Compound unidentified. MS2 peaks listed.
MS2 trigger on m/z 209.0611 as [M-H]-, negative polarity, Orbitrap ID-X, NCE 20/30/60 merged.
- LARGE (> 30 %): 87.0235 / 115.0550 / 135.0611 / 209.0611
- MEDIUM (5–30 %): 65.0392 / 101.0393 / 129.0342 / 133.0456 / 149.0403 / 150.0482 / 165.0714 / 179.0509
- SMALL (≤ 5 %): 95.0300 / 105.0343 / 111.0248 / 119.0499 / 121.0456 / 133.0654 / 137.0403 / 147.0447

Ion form [M-H]-; neutral M computed as 209.0611 + 1.0073 = 210.0684.
5 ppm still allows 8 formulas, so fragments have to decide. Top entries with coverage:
C6H12ClFN4O 0.0 ppm, 50%
C5H12FN4O2P +0.9 ppm, 91%
C14H10O2 +1.4 ppm, 51%
C11H11FO3 -4.0 ppm, 100%
Fragment-based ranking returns C11H11FO3; error = -4.0 ppm, RDBE = 6.
MS2 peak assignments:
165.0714 C10H10FO-, loss of carbon dioxide (CO2)
150.0482 C9H7FO-, loss of C2H3O2
135.0611 C9H8F-, loss of C2H2O3
115.0550 C9H7-, loss of C2H3FO3
87.0235 C7H3-, loss of C4H7FO3
Likely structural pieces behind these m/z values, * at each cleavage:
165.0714 *C1CC1c1ccc(F)c(OC)c1
150.0482 *Oc1cc(C2CC2*)ccc1F
135.0611 *c1cc(C2CC2*)ccc1F
These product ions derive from COc1cc(C2CC2C(=O)O)ccc1F, molecular formula C11H11FO3.
